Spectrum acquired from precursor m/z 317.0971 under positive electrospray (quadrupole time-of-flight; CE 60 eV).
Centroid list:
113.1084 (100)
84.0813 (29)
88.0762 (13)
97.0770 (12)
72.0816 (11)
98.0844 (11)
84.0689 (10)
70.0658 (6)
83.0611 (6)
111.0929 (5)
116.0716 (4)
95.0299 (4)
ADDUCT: [M+H]+
FORMULA: C13H17FN2O4S
SMILES: CC(C(=O)O)N1CCN(S(=O)(=O)c2ccccc2F)CC1
